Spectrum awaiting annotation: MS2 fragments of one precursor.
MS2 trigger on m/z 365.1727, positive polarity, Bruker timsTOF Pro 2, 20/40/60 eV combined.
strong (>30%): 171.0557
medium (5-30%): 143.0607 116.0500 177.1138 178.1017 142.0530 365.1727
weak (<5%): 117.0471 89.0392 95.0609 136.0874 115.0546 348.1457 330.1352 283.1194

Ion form [M+H]+; neutral M computed as 365.1727 - 1.0073 = 364.1654.
Accurate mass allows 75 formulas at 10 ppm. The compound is C19H20N6O2 (+1.8 ppm, 13 rings plus double bonds).
Main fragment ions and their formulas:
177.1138 C9H13N4+, loss of C10H8N2O2
171.0557 C10H7N2O+, loss of C9H14N4O
143.0607 C9H7N2+, loss of C10H14N4O2
142.0530 C9H6N2+, loss of C10H15N4O2
117.0471 C7H5N2+, loss of C12H16N4O2
116.0500 C8H6N+, loss of C11H15N5O2
Interpreted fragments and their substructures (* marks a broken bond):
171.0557 *C(=O)c1ccc(-n2cccn2)cc1
143.0607 *c1ccc(-n2cccn2)cc1
142.0530 *c1ccc(-n2cccn2)cc1
Hence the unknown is Cn1nccc1C1NC(=O)CCC1NC(=O)c1ccc(-n2cccn2)cc1, corresponding to C19H20N6O2.
